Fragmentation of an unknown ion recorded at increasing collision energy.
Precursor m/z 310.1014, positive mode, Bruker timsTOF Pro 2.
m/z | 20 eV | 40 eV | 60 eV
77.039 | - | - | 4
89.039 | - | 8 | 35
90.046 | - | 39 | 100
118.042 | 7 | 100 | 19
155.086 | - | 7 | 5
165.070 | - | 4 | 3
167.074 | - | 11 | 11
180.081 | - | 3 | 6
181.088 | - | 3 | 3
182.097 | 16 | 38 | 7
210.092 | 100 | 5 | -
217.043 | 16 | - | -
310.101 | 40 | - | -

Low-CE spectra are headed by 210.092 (C14H12NO+); high-CE spectra are headed by 90.046 (C7H6+).
{"adduct": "[M+H]+", "fragments": "217.043 C11H9N2OS+; 210.092 C14H12NO+; 182.097 C13H12N+; 167.074 C12H9N+; 90.046 C7H6+; 89.039 C7H5+", "formula": "C17H15N3OS", "smiles": "c1cccc(NC(=O)c2ccc(CSc3ncc[nH]3)cc2)c1"}
